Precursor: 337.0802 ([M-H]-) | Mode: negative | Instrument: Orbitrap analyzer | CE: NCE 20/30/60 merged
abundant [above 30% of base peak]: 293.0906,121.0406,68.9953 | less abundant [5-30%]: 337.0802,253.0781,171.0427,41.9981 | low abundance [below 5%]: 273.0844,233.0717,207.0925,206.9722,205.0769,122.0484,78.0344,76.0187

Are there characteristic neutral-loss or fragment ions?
41.9981 = cyanate
Which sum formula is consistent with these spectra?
C16H13F3N2O3
Candidate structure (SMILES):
O=C(O)c1ccc(C(=O)NC(CC(F)(F)F)c2ccccc2)nc1
